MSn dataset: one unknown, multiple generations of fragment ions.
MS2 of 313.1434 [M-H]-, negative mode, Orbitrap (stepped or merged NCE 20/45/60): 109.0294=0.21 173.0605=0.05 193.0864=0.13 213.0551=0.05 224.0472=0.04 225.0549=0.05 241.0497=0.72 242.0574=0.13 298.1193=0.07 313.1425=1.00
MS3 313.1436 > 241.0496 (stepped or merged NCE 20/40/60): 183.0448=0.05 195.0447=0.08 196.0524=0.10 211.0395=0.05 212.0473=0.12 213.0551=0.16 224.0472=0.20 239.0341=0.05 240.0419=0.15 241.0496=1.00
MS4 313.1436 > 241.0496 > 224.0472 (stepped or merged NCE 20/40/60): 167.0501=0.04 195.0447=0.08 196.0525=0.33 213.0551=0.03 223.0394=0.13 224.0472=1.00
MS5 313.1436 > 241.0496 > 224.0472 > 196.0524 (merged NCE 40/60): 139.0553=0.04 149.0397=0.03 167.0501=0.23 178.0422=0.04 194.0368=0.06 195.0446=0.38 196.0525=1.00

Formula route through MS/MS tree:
C19H21O4- -(C5H12)-> C14H9O4- -(HO)-> C14H8O3- -(CO)-> C13H8O2-
Candidate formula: C19H22O4. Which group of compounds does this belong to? Aryltetralin lignans. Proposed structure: COc1cc2c(cc1O)C(c1ccc(O)c(O)c1)C(C)C(C)C2. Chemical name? (+)-(7'S,8S,8'S)-3',4,4'-trihydroxy-5-methoxy-2,7'-cyclolignan.
